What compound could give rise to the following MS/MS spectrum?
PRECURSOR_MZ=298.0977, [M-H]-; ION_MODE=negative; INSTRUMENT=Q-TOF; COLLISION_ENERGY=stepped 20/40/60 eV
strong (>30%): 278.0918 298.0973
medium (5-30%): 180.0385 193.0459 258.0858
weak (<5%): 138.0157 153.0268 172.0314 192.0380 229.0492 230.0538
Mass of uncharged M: 299.1046. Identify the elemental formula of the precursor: C14H12F4N3-. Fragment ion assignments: 278.0918 C14H11F3N3-, 258.0858 C14H10F2N3-, 180.0385 C8H4F2N3-. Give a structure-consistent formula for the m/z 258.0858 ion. C14H10F2N3-. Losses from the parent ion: FH (hydrogen fluoride) to 278.0918. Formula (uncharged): C14H13F4N3. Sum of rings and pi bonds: 8. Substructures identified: aniline nitrogen, benzene ring, aryl fluoride. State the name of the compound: N-[(2,2-difluorocyclopentyl)methyl]-6,7-difluoroquinoxalin-2-amine. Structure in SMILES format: Fc1cc2ncc(NCC3CCCC3(F)F)nc2cc1F.
